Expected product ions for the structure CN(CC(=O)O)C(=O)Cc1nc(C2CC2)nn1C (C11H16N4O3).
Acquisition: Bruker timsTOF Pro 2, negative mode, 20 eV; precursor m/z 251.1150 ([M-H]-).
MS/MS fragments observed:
peak_list:
  - [88.0410, 80, "C3H6NO2-"]
  - [122.0727, 2, "C6H8N3-"]
  - [134.0727, 4, "C7H8N3-"]
  - [162.0679, 100, "C8H8N3O-"]
  - [207.1255, 16, "C10H15N4O-"]
  - [251.1155, 11, "C11H15N4O3-"]
Ion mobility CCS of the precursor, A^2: 162.6
